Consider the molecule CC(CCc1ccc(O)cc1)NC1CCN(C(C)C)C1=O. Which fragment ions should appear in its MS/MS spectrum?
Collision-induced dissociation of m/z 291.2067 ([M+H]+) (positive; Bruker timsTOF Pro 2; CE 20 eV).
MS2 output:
peakList = [(143.1186, 100, "C7H15N2O+"), (291.2071, 58, "C17H27N2O2+"), (107.0496, 15, "C7H7O+"), (72.0808, 12, "C4H10N+"), (192.1389, 11, "C12H18NO+"), (149.0967, 3, "C10H13O+")]
CCS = 167.2
